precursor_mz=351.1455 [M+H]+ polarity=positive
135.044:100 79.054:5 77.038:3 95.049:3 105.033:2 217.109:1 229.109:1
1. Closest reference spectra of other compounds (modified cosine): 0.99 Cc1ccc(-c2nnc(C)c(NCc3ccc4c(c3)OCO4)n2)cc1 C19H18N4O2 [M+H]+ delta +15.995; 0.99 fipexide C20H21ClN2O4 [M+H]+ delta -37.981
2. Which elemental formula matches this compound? C19H18N4O3
3. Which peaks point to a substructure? 135.044 = methylenedioxybenzyl or methoxybenzoyl; 77.038 = phenyl
4. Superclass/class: Pyrimidines and pyrimidine derivatives
5. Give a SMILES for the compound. COc1cccc(-c2cc(NCc3ccc4c(c3)OCO4)nc(N)n2)c1
6. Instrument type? Orbitrap ID-X
7. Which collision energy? 60% (normalized)
